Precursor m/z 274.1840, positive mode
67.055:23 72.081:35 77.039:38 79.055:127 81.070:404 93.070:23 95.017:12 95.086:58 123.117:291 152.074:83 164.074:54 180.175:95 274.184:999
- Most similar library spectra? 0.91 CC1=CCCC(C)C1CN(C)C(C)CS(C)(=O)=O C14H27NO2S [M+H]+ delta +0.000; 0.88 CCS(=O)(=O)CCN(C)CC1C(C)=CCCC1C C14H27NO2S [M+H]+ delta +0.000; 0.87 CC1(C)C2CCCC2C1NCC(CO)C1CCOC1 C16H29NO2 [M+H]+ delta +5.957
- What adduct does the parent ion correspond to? [M+H]+
- Monoisotopic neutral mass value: 273.1763
- Which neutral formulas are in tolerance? C12H21F2N5 (+0.8 ppm), C14H27NO2S (+1.7 ppm), C9H22F3N5O (-3.4 ppm), C14H24FNO3 (+9.9 ppm)
- What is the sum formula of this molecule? C14H27NO2S
- MS2 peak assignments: 123.117 C9H15+, 81.070 C6H9+, 79.055 C6H7+
- SMILES: S(C)(=O)(=O)CCN(CC)CC1C(C)=CCCC1C
- Annotated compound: [(2,6-dimethylcyclohex-2-en-1-yl)methyl](ethyl)(2-methanesulfonylethyl)amine
- Instrument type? Bruker timsTOF Pro 2
- CE: 20/40/60 eV combined
- CCS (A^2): 164.5
